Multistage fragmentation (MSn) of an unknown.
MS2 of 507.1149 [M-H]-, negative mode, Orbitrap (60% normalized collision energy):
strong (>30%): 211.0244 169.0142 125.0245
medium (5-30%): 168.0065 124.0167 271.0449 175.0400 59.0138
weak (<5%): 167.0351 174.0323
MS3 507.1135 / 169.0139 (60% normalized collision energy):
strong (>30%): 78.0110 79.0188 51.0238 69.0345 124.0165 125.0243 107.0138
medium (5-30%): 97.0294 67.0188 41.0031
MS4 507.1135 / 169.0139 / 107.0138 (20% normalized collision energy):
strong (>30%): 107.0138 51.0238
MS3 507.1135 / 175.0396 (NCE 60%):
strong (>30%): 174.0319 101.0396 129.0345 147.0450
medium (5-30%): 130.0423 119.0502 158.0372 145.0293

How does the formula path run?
C23H23O13-, minus C16H18O8 gives C7H5O5-, minus CH2O3 gives C6H3O2-
C23H23O13-, minus C13H16O10 gives C10H7O3-
formula	C23H24O13
smiles	O=C(OCC1OC(OC2CCC(=O)c3c(O)ccc(O)c32)C(O)C(O)C1O)c1cc(O)c(O)c(O)c1
